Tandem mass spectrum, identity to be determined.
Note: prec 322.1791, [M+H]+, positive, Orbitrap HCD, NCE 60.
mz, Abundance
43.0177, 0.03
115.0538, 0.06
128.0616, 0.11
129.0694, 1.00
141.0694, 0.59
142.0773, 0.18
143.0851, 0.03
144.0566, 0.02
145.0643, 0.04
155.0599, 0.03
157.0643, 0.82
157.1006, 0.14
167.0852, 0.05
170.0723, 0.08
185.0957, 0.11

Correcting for [M+H]+, the parent compound comes out at 322.1791 - 1.0073 = 321.1718 Da.
13 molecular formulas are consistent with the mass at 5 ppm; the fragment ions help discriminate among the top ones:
C16H24ClN5 -0.6 ppm, 70%
C14H20FN7O +1.5 ppm, 100%
C11H21F2N7O2 -2.0 ppm, 19%
C21H23NO2 -3.3 ppm, 99%
C19H22F3N +4.3 ppm, 66%
Coverage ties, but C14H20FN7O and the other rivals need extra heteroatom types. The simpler C21H23NO2 is right (-3.3 ppm; RDBE 11).
Major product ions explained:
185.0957 C13H13O+, loss of C8H11NO
157.1006 C12H13+, loss of C9H11NO2
157.0643 C11H9O+, loss of C10H15NO
142.0773 C11H10+, loss of C10H14NO2
141.0694 C11H9+, loss of C10H15NO2
129.0694 C10H9+, loss of C11H15NO2
128.0616 C10H8+, loss of C11H16NO2
Which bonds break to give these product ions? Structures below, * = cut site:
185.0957 *Cc1c(OCC)ccc2ccccc12
142.0773 *Cc1c(*)ccc2ccccc12
141.0694 *Cc1c(*)ccc2ccccc12
129.0694 *c1ccc2ccccc2c1*
It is 2-{[(2-ethoxynaphthalen-1-yl)methyl]amino}-1-phenylethanol, C21H23NO2; SMILES string CCOc1ccc2ccccc2c1CNCC(O)c1ccccc1.
Heads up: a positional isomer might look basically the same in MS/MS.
